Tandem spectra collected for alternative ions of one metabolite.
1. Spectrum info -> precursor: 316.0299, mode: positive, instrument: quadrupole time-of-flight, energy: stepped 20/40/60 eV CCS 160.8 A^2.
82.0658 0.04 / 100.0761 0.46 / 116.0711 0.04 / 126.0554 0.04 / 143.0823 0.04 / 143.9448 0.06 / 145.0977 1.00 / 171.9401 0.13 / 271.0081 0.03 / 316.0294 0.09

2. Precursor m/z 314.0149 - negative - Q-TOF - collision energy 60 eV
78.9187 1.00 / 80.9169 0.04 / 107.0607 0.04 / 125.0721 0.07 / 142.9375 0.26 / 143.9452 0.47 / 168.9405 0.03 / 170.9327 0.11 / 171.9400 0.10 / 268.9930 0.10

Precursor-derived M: 315.0226 from 316.0299 as [M+H]+, 315.0222 from 314.0149 as [M-H]-.
Question: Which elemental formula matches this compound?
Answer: C11H14BrN3O3
Question: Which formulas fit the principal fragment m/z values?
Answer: from the [M-H]- precursor, 171.9400 C5H3BrNO-, 170.9327 C5H2BrNO-, 143.9452 C4H3BrN-, 142.9375 C4H2BrN-, 78.9187 Br-
Question: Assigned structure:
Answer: c1(Br)c[nH]c(C(=O)N2CCCC(O)(C(N)=O)C2)c1
Question: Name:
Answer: 1-(4-bromo-1H-pyrrole-2-carbonyl)-3-hydroxypiperidine-3-carboxamide
